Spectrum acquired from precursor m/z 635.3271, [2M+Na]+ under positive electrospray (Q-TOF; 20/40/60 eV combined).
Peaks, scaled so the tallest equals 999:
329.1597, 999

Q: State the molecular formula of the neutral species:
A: C15H22N4O3
